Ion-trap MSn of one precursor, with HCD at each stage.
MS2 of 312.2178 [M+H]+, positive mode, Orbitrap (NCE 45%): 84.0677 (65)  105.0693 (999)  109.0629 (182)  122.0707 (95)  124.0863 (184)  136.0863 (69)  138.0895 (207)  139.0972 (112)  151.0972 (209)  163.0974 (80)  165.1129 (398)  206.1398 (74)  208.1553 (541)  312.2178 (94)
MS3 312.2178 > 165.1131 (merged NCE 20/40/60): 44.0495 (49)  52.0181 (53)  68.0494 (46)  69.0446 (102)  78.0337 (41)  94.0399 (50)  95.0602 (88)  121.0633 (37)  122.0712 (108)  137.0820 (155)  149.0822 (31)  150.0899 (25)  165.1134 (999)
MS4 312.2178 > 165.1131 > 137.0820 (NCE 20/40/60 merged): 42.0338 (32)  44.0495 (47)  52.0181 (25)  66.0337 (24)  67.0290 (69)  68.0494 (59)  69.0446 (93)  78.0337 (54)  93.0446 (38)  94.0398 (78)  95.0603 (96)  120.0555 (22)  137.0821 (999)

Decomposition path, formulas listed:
C18H26N5+ -(C10H13N)-> C8H13N4+ -(C2H4)-> C6H9N4+
1. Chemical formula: C18H25N5
2. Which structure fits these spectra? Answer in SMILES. CC(c1ccccc1)N1CCN(c2ccc(N(C)C)nn2)CC1
